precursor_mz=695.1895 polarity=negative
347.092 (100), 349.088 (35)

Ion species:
[2M-H]-
Elemental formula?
C16H17ClN4O3
What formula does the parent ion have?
C32H33Cl2N8O6-
Which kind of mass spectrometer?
Bruker timsTOF Pro 2
Collision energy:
20 eV
CCS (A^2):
262.3
